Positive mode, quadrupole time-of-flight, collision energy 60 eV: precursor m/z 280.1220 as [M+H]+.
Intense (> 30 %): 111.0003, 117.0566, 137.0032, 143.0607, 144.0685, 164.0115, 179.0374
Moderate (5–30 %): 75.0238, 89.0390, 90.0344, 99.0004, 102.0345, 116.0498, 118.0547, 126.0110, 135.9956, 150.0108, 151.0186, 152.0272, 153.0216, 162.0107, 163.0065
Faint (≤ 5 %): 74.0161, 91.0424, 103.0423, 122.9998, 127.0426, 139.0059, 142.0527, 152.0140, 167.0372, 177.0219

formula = C14H18ClN3O
name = N-[(5-chloro-1-methyl-1H-1,3-benzodiazol-2-yl)methyl]-2,2-dimethylpropanamide
smiles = Cn1c(CNC(=O)C(C)(C)C)nc2cc(Cl)ccc21
